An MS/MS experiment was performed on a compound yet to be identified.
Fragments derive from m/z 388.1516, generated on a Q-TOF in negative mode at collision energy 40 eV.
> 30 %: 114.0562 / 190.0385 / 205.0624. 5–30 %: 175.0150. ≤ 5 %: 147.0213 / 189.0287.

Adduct [M-H]- -> M = 388.1516 + 1.0073 = 389.1589 Da
Of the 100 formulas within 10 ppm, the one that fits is C19H23N3O6 (+0.5 ppm, RDBE 10).
Breaking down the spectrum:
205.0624 C10H9N2O3-, loss of C9H13NO3
190.0385 C9H6N2O3-, loss of C10H16NO3
114.0562 C5H8NO2-, loss of C14H14N2O4
Proposed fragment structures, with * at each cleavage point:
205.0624 *n1cnc2cc(OC)c(OC)cc2c1=O
114.0562 *N1CCCC1C(=O)O
The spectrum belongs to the C19H23N3O6 compound COc1cc2ncn(CCCC(=O)N3CCCC3C(=O)O)c(=O)c2cc1OC.
